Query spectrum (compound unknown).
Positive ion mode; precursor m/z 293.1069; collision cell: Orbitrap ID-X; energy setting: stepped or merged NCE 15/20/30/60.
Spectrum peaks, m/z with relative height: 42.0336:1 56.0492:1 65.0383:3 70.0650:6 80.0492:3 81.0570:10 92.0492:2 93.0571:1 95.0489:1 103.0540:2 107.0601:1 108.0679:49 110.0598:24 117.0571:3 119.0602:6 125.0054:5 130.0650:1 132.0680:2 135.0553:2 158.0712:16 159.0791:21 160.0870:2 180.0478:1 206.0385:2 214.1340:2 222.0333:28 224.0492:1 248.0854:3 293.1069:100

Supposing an [M+H]+ ion, M works out to 293.1069 - 1.0073 = 292.0996 Da.
My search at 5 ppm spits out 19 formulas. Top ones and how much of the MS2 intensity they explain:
C11H10F2N8 -0.1 ppm, 80%
C13H16N4O2S +0.8 ppm, 100%
C13H13F5N2 -0.9 ppm, 79%
Peak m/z 206.0385 is consistent with C9H8N3OS+, a subformula of C13H16N4O2S but not of C11H10F2N8.
C13H16N4O2S (+0.8 ppm, RDBE 8) gives the best fit to the product ions.
Fragment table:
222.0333 C9H8N3O2S+, loss of C4H9N
159.0791 C9H9N3+, loss of C4H8NO2S
158.0712 C9H8N3+, loss of C4H9NO2S
80.0492 C5H6N+, loss of C8H11N3O2S
70.0650 C4H8N+, loss of C9H9N3O2S
Annotated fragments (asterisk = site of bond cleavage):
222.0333 *S(=O)(=O)c1cnn(-c2cc(C)ccn2)c1
159.0791 *c1cnn(-c2cc(C)ccn2)c1
158.0712 *c1cnn(-c2cc(C)ccn2)c1
80.0492 *c1ccnc(*)c1
These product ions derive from c1(-n2cc(S(=O)(=O)NC3(C)CC3)cn2)cc(C)ccn1, molecular formula C13H16N4O2S.
